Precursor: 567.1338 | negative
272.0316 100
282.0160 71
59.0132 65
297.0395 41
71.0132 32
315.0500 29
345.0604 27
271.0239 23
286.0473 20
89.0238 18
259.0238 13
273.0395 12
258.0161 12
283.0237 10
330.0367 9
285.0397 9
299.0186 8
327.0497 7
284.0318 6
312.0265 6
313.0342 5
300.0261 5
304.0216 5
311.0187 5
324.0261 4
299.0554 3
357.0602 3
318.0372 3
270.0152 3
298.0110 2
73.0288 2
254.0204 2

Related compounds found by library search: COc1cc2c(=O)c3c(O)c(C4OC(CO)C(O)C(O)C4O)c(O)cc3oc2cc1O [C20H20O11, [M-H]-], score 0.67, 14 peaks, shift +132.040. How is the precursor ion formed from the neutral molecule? [M-H]-. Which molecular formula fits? C25H28O15. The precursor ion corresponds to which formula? C25H27O15-. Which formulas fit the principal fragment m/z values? 282.0160 C15H6O6-; 272.0316 C14H8O6-; 59.0132 C2H3O2-. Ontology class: Organoheterocyclic compounds / Benzopyrans. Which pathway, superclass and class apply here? Shikimates and Phenylpropanoids > Xanthones. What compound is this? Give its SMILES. COc1cc2c(=O)c3c(O)c(C4OC(CO)C(O)C(O)C4OC4OCC(O)(CO)C4O)c(O)cc3oc2cc1O. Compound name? Polygalaxanthone XI. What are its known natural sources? Polygala tenuifolia. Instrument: Orbitrap ID-X. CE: 60% (normalized).
